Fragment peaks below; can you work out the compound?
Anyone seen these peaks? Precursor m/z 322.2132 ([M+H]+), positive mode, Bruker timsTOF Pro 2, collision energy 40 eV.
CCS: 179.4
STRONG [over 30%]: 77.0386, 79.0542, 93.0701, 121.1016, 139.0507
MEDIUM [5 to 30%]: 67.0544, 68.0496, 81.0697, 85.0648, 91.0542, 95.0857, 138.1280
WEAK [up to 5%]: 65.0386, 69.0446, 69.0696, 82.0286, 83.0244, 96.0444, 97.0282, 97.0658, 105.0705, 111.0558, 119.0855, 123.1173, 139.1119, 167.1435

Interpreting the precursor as [M+H]+ gives M = 322.2132 - 1.0073, i.e. 321.2059 Da.
Accurate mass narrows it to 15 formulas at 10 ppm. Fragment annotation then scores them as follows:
C10H27N9OS 0.0 ppm, 78%
C17H27N3O3 +2.1 ppm, 100%
C11H28N7O2P +5.3 ppm, 78%
C15H24FN7 -5.6 ppm, 84%
C10H24FN9O2 +6.9 ppm, 78%
Peak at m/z 139.0507: consistent with C6H7N2O2+ from C17H27N3O3, impossible for C15H24FN7.
Highest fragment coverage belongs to C17H27N3O3, which deviates by +2.1 ppm and has RDBE 6.
Breaking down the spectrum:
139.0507 C6H7N2O2+, loss of C11H21NO
121.1016 C9H13+, loss of C8H15N3O3
93.0701 C7H9+, loss of C10H19N3O3
79.0542 C6H7+, loss of C11H21N3O3
77.0386 C6H5+, loss of C11H23N3O3
Fragments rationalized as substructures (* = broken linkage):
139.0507 *C(=O)CCc1nc(C)no1
121.1016 *C1CC(*)C12CCCCC2
79.0542 *C1(*)CCCCC1
Formula C17H27N3O3 - structure CCOC1CC(NC(=O)CCc2nc(C)no2)C12CCCCC2.
Be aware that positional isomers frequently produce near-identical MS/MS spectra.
